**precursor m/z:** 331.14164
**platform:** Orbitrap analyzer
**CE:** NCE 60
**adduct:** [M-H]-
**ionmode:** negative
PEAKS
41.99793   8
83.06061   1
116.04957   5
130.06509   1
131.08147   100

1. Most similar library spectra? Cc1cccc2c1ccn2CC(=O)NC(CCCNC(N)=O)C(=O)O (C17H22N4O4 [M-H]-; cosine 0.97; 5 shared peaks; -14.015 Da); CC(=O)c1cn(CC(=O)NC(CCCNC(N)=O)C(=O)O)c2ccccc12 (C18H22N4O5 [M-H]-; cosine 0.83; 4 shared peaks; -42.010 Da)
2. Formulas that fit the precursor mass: C16H20N4O4 (+1.4 ppm), C11H23F3N4O2S (-1.4 ppm), C14H28ClF2O2P (+1.7 ppm), C15H25ClN2O4 (-4.1 ppm), C10H21N8O3P (+4.5 ppm); 25 CHNOPSFCl formulas within 5 ppm
3. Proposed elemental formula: C16H20N4O4
4. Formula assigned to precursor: C16H19N4O4-
5. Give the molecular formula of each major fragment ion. 41.99793 CNO-
6. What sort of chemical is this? Amino acids, peptides, and analogues
7. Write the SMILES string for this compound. NC(=O)NCCCC(NC(=O)Cn1ccc2ccccc21)C(=O)O
8. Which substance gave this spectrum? EiM08-11096
